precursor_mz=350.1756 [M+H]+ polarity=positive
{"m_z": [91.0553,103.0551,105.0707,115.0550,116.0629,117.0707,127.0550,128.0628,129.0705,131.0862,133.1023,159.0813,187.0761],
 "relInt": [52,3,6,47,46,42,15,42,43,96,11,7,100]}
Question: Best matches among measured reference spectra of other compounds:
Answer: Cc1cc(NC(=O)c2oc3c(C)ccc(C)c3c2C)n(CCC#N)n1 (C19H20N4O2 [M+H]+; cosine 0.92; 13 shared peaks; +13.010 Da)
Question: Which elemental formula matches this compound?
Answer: C22H23NO3
Question: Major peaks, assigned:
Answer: 187.0761 C12H11O2+, 131.0862 C10H11+, 116.0629 C9H8+, 115.0550 C9H7+, 91.0553 C7H7+
Question: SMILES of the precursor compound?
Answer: Cc1ccc(C)c2c(C)c(C(=O)NC3(CO)Cc4ccccc4C3)oc12
Question: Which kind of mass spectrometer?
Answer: Bruker timsTOF Pro 2
Question: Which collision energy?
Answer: 60 eV
Question: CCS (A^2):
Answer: 186.6
